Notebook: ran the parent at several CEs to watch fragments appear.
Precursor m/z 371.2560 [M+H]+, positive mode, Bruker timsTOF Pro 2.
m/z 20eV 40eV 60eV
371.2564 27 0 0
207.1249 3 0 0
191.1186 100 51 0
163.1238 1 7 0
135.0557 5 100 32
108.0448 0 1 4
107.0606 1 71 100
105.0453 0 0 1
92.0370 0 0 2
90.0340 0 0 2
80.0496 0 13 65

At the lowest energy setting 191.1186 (C11H15N2O+) is the base peak; at the highest, 107.0606 (C6H7N2+) is.
Determine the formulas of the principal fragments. 191.1186 C11H15N2O+; 135.0557 C7H7N2O+; 107.0606 C6H7N2+; 80.0496 C5H6N+
Elemental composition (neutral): C20H30N6O
In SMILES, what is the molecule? CCc1nc(C2CCN(C(=O)c3cnn(C(C)CC)c3C3CC3)CC2)n[nH]1
